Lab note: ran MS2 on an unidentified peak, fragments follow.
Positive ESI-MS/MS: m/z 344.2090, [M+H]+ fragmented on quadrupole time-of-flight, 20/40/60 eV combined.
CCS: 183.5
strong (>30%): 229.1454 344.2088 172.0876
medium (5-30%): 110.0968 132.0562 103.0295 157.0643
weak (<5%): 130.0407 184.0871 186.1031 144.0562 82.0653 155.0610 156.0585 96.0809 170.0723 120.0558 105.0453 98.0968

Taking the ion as [M+H]+, the neutral mass is 344.2090 - 1.0073 = 343.2017 Da.
How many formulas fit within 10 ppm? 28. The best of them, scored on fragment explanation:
C9H27FN9O2P +2.3 ppm, 79%
C18H25N5O2 +2.6 ppm, 98%
C15H26F5N3 -8.6 ppm, 59%
C23H25N3 -9.1 ppm, 55%
The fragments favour C18H25N5O2 (+2.6 ppm; RDBE 9).
Main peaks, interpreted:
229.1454 C13H17N4+, loss of C5H9NO2
184.0871 C11H10N3+, loss of C7H16N2O2
172.0876 C10H10N3+, loss of C8H16N2O2
132.0562 C7H6N3+, loss of C11H20N2O2
130.0407 C7H4N3+, loss of C11H22N2O2
110.0968 C7H12N+, loss of C11H14N4O2
103.0295 C6H3N2+, loss of C12H23N3O2
Match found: C18H25N5O2 / CC(C(=O)N1CCOCC1)N1CCC(CNc2ccc(C#N)cn2)C1
